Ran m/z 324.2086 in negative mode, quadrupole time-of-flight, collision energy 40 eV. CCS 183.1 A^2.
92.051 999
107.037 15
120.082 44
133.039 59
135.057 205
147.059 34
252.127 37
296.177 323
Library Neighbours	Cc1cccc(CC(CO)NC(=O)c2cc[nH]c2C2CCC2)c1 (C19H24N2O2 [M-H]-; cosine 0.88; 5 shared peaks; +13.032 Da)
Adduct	[M-H]-
Neutral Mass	325.2154
Formula	C20H27N3O
Smiles	CN(C)Cc1cccc(CCNC(=O)c2cc[nH]c2C2CCC2)c1
Name	2-cyclobutyl-N-(2-{3-[(dimethylamino)methyl]phenyl}ethyl)-1H-pyrrole-3-carboxamide
